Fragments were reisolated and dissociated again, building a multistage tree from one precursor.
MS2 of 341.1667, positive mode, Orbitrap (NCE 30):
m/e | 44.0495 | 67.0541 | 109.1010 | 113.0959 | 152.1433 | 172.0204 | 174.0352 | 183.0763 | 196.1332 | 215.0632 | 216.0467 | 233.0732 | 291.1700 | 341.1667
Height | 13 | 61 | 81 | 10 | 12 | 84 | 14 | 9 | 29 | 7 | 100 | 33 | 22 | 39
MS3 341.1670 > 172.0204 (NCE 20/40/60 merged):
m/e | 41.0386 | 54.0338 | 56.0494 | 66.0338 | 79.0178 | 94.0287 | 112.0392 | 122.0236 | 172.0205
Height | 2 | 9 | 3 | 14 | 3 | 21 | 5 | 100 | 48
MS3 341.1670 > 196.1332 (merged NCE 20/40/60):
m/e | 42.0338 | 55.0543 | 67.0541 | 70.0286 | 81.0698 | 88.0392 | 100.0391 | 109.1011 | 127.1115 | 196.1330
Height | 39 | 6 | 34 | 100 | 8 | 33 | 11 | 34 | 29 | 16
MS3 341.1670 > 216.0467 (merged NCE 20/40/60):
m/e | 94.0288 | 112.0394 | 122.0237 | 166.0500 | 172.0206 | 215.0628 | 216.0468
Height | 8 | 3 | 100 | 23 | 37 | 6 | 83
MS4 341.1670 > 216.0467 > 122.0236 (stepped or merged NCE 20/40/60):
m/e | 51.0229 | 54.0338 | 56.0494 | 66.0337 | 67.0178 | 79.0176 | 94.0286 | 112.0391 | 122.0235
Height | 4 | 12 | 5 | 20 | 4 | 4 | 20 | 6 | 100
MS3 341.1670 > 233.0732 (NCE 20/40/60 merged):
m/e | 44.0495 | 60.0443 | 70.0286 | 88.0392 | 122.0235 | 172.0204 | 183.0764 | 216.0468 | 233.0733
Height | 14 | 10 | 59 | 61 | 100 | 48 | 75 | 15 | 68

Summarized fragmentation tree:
C17H23F2N2O3+ -(C10H19NO)-> C7H4F2NO2+
C17H23F2N2O3+ -(C6H5F2NO)-> C11H18NO2+
C17H23F2N2O3+ -(C8H15N)-> C9H8F2NO3+ -(C3H4F2O)-> C6H4NO2+
C17H23F2N2O3+ -(C8H12)-> C9H11F2N2O3+
{"adduct": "[M+H]+", "formula": "C17H22F2N2O3", "smiles": "C1CCCC2(CC1)CN(C(=O)c1ccc(OC(F)F)nc1)CCO2"}
